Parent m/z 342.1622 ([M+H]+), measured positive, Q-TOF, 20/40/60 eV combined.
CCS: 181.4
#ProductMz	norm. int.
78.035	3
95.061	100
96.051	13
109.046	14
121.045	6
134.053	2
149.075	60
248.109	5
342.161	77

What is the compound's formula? C19H20FN3O2
Which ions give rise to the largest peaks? 248.109 C14H15FNO2+, 149.075 C10H10F+, 121.045 C8H6F+, 109.046 C7H6F+
Key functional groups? amide, benzene ring, pyridine, aryl fluoride
Inferred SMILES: O=C(CCNC(=O)C1(c2cccc(F)c2)CCC1)Nc1ccncc1
What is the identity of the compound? 3-{[1-(3-fluorophenyl)cyclobutyl]formamido}-N-(pyridin-4-yl)propanamide
